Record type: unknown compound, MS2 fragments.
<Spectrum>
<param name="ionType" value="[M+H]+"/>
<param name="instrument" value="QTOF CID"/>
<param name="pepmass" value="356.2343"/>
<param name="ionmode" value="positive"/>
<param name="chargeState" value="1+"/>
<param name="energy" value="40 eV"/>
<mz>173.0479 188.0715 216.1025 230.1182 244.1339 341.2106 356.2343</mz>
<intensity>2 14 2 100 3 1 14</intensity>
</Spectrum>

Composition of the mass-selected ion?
C21H30N3O2+
What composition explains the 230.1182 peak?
C14H16NO2+
Assigned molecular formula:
C21H29N3O2
Identify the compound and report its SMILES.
CCCn1c(C)c(C(=O)N2CC3CN(C)CC3C2)c2cc(OC)ccc21
